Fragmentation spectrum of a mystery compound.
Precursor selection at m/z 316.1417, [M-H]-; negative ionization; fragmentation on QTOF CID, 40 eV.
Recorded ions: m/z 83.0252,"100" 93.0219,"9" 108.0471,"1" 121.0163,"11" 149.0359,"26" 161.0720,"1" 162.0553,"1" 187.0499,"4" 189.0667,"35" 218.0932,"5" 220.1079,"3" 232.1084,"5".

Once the [M-H]- adduct is accounted for, M = 316.1417 + 1.0073 = 317.1490 Da.
Accurate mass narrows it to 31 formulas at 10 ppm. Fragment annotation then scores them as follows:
C15H19N5O3 +0.6 ppm, 100%
C10H22F3N5OS -2.3 ppm, 92%
C10H20ClN9O +3.3 ppm, 100%
C9H20N9O2P +3.8 ppm, 100%
C13H18F3N5O +8.3 ppm, 100%
Tie-break: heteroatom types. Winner C15H19N5O3 (+0.6 ppm, RDBE 9); runner-up C10H20ClN9O needs more element kinds.
Peak-by-peak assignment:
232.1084 C12H14N3O2-, loss of C3H4N2O
218.0932 C11H12N3O2-, loss of C4H6N2O
189.0667 C10H9N2O2-, loss of C5H9N3O
187.0499 C10H7N2O2-, loss of C5H11N3O
149.0359 C7H5N2O2-, loss of C8H13N3O
83.0252 C3H3N2O-, loss of C12H15N3O2
Structural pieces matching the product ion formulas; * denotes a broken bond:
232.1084 *CN(C)C1CCN(C(=O)c2ccc(O)nc2)C1
218.0932 *N(C)C1CCN(C(=O)c2ccc(O)nc2)C1
189.0667 *C1CCN(C(=O)c2ccc(O)nc2)C1
83.0252 *c1noc(C)n1
Final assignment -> 5-(3-{methyl[(5-methyl-1,2,4-oxadiazol-3-yl)methyl]amino}pyrrolidine-1-carbonyl)pyridin-2-ol, C15H19N5O3, Cc1nc(CN(C)C2CCN(C(=O)c3ccc(O)nc3)C2)no1
